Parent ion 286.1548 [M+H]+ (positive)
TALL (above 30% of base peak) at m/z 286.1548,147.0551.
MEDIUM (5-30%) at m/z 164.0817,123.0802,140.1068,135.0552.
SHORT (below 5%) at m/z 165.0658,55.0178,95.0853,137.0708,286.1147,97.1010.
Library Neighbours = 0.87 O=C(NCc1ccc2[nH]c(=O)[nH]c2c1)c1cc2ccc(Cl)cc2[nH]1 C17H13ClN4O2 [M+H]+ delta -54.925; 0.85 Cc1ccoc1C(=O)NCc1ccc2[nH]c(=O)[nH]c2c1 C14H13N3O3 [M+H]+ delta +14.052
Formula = C16H19N3O2
Precursor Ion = C16H20N3O2+
Smiles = c1c(CNC(=O)C2CC23CCCC3)ccc2c(N)noc12
Instrument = Orbitrap ID-X
Collision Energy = NCE 20%
